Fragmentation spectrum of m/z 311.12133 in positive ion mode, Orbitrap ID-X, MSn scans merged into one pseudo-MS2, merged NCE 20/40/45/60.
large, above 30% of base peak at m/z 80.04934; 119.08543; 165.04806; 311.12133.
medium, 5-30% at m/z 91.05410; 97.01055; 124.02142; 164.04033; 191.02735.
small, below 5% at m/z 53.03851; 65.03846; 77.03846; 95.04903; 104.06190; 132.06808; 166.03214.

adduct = [M+H]+
neutral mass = 310.1140
formula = C18H18N2OS
fragments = 165.04806 C8H9N2S+, 119.08543 C9H11+, 91.05410 C7H7+
diagnostic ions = 91.05410 = benzyl/tropylium, 77.03846 = phenyl
smiles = c1c(C)ccc(CC(=O)Nc2ccc3sc(C)nc3c2)c1C
